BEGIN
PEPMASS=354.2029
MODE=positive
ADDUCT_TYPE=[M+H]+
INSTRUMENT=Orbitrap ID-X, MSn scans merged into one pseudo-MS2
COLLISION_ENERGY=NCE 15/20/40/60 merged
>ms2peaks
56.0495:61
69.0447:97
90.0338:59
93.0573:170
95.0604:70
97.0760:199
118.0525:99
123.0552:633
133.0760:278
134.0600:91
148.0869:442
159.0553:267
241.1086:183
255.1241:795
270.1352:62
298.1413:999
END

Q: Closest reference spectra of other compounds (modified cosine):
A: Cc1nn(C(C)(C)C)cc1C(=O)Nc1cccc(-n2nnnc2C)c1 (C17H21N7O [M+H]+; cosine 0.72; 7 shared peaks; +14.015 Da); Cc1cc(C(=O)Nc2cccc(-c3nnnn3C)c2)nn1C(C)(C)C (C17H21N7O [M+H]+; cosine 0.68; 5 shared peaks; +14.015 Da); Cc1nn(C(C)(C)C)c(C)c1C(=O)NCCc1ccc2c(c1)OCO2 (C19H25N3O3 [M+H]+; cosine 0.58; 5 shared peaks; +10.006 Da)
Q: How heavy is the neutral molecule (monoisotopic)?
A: 353.1964
Q: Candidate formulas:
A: C17H33ClFNOS (+0.2 ppm), C14H28FN3O6 (-1.7 ppm), C18H23N7O (-2.2 ppm); 18 CHNOPSFCl formulas within 5 ppm
Q: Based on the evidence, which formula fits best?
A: C18H23N7O
Q: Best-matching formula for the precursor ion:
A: C18H24N7O+
Q: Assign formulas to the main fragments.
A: 298.1413 C14H16N7O+; 148.0869 C8H10N3+; 123.0552 C6H7N2O+
Q: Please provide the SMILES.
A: CCc1c(C(=O)Nc2cccc(-c3nnnn3C)c2)cnn1C(C)(C)C
